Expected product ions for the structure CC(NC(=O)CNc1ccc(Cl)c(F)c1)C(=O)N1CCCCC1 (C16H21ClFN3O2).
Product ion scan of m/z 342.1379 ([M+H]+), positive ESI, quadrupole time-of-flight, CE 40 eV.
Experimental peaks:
86.097		100 = C5H12N+
157.134		8 = C8H17N2O+
158.017		77 = C7H6ClFN+
Ion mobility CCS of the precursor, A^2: 180.7
